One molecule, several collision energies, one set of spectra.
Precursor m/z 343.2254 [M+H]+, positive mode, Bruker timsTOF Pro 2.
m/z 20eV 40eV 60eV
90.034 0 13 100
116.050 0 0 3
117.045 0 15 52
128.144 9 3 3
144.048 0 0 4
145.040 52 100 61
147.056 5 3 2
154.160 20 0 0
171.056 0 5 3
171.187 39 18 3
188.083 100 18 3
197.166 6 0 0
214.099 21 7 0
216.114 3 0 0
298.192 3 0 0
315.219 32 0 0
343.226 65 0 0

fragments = 171.187 C10H23N2+; 154.160 C10H20N+; 90.034 C6H4N+
formula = C18H26N6O
smiles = CC(C)(C)CCN1CCN(C(=O)c2ccccc2-n2cnnn2)CC1
name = 1-(3,3-dimethylbutyl)-4-[2-(1H-1,2,3,4-tetrazol-1-yl)benzoyl]piperazine
